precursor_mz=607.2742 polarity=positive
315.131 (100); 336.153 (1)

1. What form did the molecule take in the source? [2M+Na]+
2. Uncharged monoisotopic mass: 292.1423
3. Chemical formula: C15H20N2O4
4. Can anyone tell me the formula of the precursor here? C30H40N4NaO8+
5. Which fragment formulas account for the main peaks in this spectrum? 315.131 C15H20N2NaO4+
6. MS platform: Bruker timsTOF Pro 2
7. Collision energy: stepped 20/40/60 eV
8. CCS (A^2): 234.2
